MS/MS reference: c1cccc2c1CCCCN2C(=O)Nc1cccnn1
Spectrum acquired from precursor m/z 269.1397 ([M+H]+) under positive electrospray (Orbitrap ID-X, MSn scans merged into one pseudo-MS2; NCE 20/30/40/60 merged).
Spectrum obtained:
M/Z	51.0230	77.0385	95.0491	104.0494	106.0651	122.0348	132.0442	146.0600	146.0964	148.1120	174.0914	269.1399
INTENSITY	19	17	30	22	27	26	100	45	22	31	45	73
